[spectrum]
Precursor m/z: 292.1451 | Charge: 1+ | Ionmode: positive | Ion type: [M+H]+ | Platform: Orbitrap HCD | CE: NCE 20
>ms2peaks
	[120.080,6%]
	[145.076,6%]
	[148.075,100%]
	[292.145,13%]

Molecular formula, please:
C18H17N3O
Assign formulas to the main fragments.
148.075 C9H10NO+, 145.076 C9H9N2+, 120.080 C8H10N+
What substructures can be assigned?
amide, benzene ring, pyridine
Deduced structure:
O=C(CCCc1ccccn1)Nc1cnc2ccccc2c1
